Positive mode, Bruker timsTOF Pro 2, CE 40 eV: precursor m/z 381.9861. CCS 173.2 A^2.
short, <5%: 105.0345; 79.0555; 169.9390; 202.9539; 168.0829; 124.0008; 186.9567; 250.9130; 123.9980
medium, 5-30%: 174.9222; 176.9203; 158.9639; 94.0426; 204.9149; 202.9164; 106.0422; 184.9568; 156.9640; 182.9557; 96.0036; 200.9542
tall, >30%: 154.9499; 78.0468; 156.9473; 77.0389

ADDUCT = [M+H]+
FORMULA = C14H12BrN3O3S
SMILES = COc1ccc(Br)cc1S(=O)(=O)n1nnc2cc(C)ccc21
NAME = 1-(5-bromo-2-methoxybenzenesulfonyl)-5-methyl-1H-1,2,3-benzotriazole
